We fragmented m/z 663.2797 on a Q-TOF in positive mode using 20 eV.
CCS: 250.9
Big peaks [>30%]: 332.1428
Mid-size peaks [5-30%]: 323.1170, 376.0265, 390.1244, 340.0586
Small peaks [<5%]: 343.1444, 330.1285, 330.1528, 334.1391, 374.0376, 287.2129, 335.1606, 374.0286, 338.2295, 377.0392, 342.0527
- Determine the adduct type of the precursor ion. [2M+H]+
- Predicted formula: C17H21N3O2S
- Annotate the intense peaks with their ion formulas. 332.1428 C17H22N3O2S+
